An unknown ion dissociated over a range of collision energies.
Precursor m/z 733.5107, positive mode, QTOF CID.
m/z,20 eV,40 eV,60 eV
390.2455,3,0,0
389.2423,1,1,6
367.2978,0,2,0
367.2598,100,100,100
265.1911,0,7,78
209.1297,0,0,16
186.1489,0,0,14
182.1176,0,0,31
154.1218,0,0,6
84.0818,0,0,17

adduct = [2M+H]+
fragments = 367.2598 C20H35N2O4+; 265.1911 C15H25N2O2+; 209.1297 C11H17N2O2+; 186.1489 C10H20NO2+; 182.1176 C10H16NO2+; 84.0818 C5H10N+
formula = C20H34N2O4
smiles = CC(C)CC1CC(C(=O)N2CCC(OCC3CCCO3)CC2)CC(=O)N1
